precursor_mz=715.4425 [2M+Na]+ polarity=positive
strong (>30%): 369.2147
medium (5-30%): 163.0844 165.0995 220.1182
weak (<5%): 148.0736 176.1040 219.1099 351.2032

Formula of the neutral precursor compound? C20H30N2O3. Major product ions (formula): 369.2147 C20H30N2NaO3+; 219.1099 C10H16N2NaO2+; 165.0995 C7H14N2NaO+; 163.0844 C7H12N2NaO+. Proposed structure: C(C)(C)c1ccc(C)cc1OC(C)C(=O)N1CCC(C)CC1C(N)=O. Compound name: 4-methyl-1-{2-[5-methyl-2-(propan-2-yl)phenoxy]propanoyl}piperidine-2-carboxamide. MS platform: Bruker timsTOF Pro 2. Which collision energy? stepped 20/40/60 eV. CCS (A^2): 266.2.
